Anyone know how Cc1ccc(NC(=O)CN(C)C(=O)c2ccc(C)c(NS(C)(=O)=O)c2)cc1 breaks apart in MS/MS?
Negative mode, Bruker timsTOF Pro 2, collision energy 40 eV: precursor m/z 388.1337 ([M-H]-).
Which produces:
# MEDIUM [5-30%]
63.963,76.970,106.066,160.064,176.070,183.036,188.059,203.083,239.119,308.141
# TALL [30-100%]
78.986,175.088,177.103,309.149,310.158,388.135
